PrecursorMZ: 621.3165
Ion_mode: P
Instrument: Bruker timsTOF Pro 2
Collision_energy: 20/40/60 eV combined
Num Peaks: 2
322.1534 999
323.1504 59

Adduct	[2M+Na]+
Formula	C17H21N3O2
Fragments	322.1534 C17H21N3NaO2+
Rdbe	9
